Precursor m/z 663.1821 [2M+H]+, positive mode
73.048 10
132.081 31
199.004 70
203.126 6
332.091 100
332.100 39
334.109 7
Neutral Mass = 331.0878
Formula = C17H17NO4S
Smiles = c1cc(S(=O)(=O)N2CCc3ccccc3C2)cc2c1OCCO2
Instrument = Bruker timsTOF Pro 2
Collision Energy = 40 eV
Ccs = 239.5
